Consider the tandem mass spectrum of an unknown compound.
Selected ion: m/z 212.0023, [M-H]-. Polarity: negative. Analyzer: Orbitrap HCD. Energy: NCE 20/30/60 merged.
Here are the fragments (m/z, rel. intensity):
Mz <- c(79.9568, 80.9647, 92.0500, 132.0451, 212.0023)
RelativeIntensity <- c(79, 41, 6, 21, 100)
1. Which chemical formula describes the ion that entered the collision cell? C8H6NO4S-
2. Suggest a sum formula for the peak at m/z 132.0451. C8H6NO-
3. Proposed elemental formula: C8H7NO4S
4. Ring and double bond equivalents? 6
5. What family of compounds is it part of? Organic acids and derivatives / Organic sulfuric acids and derivatives
6. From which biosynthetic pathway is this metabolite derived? Alkaloids > Tryptophan alkaloids
7. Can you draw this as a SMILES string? O=S(=O)(O)Oc1c[nH]c2ccccc12
8. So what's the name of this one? Indoxyl sulfate
9. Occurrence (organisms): Persicaria tinctoria, Isatis tinctoria, Calanthe triplicata, Calanthe discolor
